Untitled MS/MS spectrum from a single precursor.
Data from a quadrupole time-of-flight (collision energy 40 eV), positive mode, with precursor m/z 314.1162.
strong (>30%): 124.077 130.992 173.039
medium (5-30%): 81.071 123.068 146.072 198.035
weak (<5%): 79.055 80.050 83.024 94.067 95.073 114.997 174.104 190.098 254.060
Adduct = [M+H]+
Formula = C13H19N3O4S
Groups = carboxylic acid; sulfonamide; pyrrolidine; pyrazole
Smiles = CC(C)n1cc(S(=O)(=O)N2C3CCC2C(C(=O)O)C3)cn1
Name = 7-{[1-(propan-2-yl)-1H-pyrazol-4-yl]sulfonyl}-7-azabicyclo[2.2.1]heptane-2-carboxylic acid
